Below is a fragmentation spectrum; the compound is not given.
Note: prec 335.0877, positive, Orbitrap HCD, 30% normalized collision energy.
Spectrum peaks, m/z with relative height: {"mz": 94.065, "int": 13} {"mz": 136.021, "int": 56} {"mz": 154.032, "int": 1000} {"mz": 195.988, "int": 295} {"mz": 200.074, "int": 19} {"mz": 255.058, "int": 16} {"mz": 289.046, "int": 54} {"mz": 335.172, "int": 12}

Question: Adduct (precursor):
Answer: [M+H]+
Question: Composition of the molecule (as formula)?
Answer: C16H18N2O2S2
Question: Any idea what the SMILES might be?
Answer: CCOC(=O)c1c(NC(=S)Nc2ccccc2)sc(C)c1C
